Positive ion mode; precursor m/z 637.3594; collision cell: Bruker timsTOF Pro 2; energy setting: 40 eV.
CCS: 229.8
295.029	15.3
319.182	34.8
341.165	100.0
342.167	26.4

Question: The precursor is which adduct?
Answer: [2M+H]+
Question: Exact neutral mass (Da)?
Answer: 318.1755
Question: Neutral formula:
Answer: C15H24F2N2O3
